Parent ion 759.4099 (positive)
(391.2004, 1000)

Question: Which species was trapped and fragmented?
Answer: [2M+Na]+
Question: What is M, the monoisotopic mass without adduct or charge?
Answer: 368.2100
Question: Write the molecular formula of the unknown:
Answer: C22H28N2O3
Question: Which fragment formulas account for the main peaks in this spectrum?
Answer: 391.2004 C22H28N2NaO3+
Question: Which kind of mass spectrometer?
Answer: Bruker timsTOF Pro 2
Question: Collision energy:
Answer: stepped 20/40/60 eV
Question: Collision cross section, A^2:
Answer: 268.9
